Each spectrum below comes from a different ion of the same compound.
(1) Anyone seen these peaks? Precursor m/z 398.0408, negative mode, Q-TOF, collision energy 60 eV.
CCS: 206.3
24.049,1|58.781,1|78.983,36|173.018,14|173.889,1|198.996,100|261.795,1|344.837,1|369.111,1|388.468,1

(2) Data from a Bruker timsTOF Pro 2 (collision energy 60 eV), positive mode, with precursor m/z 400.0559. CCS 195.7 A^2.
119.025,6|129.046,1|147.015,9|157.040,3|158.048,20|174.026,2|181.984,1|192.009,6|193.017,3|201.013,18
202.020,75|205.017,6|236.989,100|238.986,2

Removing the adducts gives 399.0481 from 398.0408 as [M-H]-; 399.0486 from 400.0559 as [M+H]+.
Which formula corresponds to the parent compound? C16H18ClN3O3S2
Main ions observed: from the [M+H]+ precursor, 236.989 C10H6ClN2OS+, 201.013 C10H5N2OS+, 157.040 C9H5N2O+, 119.025 C6H3N2O+
Annotated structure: CS(=O)(=O)CC1CCN(C(=O)Nc2ccc(-c3ccc(Cl)s3)nc2)C1
Compound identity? N-[6-(5-chlorothiophen-2-yl)pyridin-3-yl]-3-(methanesulfonylmethyl)pyrrolidine-1-carboxamide
